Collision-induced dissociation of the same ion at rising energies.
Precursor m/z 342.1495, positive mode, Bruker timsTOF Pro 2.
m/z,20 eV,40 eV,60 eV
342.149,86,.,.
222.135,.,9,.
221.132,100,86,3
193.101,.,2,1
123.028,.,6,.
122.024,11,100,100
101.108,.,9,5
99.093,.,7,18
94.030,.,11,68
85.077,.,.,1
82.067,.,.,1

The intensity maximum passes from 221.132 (C9H21N2O2S+) at low energy to 122.024 (C6H4NO2+) at high energy.
Question: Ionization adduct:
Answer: [M+H]+
Question: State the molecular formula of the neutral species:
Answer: C15H23N3O4S
Question: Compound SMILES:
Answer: CCCCS(=O)(=O)N1CCCN(C(=O)c2cccnc2O)CC1
